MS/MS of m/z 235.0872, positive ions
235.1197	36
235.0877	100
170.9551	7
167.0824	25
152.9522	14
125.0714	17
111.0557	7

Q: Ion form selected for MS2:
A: [M+H-H2O]+
Q: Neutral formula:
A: C15H12N2O2
Q: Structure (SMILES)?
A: O=C(O)c1cc2ccccc2n1Cc1ccncc1
Q: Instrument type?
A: Orbitrap ID-X
Q: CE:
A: 20% (normalized)
